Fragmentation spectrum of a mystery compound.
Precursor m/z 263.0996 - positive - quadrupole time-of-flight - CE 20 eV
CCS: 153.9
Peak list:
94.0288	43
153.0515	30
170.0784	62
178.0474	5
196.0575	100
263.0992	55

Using [M+H]+, the arithmetic 263.0996 - 1.0073 gives 262.0923 Da for M.
Formula: C14H12F2N2O, +2.1 ppm, RDBE 9 (one of 22 candidates at 10 ppm).
How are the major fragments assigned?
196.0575 C10H8F2NO+, loss of C4H5N
178.0474 C10H6F2N+, loss of C4H7NO
170.0784 C9H10F2N+, loss of C5H3NO
153.0515 C9H7F2+, loss of C5H6N2O
94.0288 C5H4NO+, loss of C9H9F2N
Pretty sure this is c1cc(F)c2c(c1F)CN(C(=O)c1ccc[nH]1)CC2 - formula checks out as C14H12F2N2O.
